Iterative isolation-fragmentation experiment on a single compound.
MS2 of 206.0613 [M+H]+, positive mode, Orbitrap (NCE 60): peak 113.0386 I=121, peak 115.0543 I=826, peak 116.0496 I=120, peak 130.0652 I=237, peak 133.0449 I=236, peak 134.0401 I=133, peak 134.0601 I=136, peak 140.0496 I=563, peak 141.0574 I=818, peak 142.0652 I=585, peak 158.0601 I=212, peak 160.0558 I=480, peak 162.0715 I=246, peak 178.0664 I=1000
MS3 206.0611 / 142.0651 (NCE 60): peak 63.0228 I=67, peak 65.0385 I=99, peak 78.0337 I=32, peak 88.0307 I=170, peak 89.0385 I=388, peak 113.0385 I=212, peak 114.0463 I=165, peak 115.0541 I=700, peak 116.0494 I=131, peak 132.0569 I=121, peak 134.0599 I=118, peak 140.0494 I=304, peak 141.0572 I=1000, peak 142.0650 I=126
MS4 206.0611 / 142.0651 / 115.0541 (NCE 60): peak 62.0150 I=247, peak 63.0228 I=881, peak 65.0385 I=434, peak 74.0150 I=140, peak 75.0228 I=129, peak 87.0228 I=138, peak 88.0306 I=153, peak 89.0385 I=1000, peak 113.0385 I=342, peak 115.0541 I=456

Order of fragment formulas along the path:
C11H9FNO2+, minus CHFO2 gives C10H8N+, minus CHN gives C9H7+
{"formula": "C11H8FNO2", "smiles": "Cc1cc(F)c2ncc(C(=O)O)cc2c1", "name": "8-fluoro-6-methylquinoline-3-carboxylic acid"}
